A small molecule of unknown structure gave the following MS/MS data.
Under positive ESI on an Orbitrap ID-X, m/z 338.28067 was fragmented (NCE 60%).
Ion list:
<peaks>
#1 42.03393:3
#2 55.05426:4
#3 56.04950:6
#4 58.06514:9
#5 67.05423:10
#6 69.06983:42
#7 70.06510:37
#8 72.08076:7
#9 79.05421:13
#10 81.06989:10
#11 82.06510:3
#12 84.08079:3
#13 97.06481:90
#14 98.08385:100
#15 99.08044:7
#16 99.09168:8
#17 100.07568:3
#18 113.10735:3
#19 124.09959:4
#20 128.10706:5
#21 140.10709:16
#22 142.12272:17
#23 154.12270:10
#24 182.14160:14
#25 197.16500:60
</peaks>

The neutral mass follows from [M+H]+ as 338.28067 - 1.0073 = 337.2734 Da.
Within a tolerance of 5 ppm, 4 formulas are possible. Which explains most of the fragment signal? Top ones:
C12H35N9S -0.7 ppm, 46%
C19H35N3O2 +1.4 ppm, 100%
C14H36ClN7 +3.9 ppm, 3%
Anyone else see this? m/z 97.06481 fits C6H9O+ from C19H35N3O2 but nothing from C12H35N9S.
Result: C19H35N3O2 explains the most MS/MS signal at +1.4 ppm, RDBE 4.
Fragment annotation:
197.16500 C11H21N2O+, loss of C8H15NO
182.14160 C10H18N2O+, loss of C9H18NO
142.12272 C8H16NO+, loss of C11H20N2O
140.10709 C8H14NO+, loss of C11H22N2O
98.08385 C5H10N2+, loss of C14H26NO2
97.06481 C6H9O+, loss of C13H27N3O
79.05421 C6H7+, loss of C13H29N3O2
70.06510 C4H8N+, loss of C15H28N2O2
69.06983 C5H9+, loss of C14H27N3O2
What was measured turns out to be CC1CCCC(NC(=O)CN2CCN(CCC3CCOC3)CC2)C1, i.e. C19H35N3O2.
